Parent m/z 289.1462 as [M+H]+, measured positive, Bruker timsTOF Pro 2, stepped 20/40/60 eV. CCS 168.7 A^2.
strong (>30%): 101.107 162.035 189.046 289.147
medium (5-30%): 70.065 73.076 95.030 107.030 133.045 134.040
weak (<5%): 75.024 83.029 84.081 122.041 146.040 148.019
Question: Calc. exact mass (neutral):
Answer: 288.1386
Question: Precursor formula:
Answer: C15H18FN4O+
Question: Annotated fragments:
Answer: 189.046 C10H6FN2O+; 101.107 C5H13N2+; 95.030 C6H4F+; 73.076 C3H9N2+; 70.065 C4H8N+
Question: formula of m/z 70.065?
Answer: C4H8N+
Question: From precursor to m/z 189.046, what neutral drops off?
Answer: C5H12N2
Question: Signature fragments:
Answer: 70.065 = pyrrolinium (proline/pyrrolidine immonium)
Question: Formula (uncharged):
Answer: C15H17FN4O
Question: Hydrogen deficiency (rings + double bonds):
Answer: 9
Question: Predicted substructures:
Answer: amide; secondary amine; benzene ring; pyrrolidine; pyrazole; aryl fluoride
Question: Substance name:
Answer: 3-(4-fluorophenyl)-N-methyl-N-(pyrrolidin-3-yl)-1H-pyrazole-4-carboxamide
Question: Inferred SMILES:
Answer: CN(C(=O)c1c[nH]nc1-c1ccc(F)cc1)C1CCNC1
